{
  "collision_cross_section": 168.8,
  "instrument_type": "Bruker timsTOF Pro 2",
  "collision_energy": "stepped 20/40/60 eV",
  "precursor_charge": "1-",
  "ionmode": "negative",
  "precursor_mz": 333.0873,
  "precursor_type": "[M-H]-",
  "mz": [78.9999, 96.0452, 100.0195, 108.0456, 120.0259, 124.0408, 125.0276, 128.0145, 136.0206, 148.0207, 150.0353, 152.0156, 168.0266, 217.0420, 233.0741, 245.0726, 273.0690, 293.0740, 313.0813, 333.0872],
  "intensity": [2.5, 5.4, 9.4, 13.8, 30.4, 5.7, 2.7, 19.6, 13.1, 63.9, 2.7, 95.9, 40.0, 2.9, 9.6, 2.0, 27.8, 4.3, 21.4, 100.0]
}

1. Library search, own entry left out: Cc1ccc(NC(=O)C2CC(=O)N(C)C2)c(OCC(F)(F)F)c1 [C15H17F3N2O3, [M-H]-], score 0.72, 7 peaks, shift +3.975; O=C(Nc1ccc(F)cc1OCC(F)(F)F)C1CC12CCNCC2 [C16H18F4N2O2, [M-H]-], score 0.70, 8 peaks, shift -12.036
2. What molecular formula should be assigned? C14H14F4N2O3
3. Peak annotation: 273.0690 C14H10FN2O3-, 168.0266 C8H4F2NO-, 152.0156 C7H3FNO2-, 148.0207 C8H3FNO-, 120.0259 C7H3FN-
4. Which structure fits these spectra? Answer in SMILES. O=C1CCCC(C(=O)Nc2ccc(F)cc2OCC(F)(F)F)N1
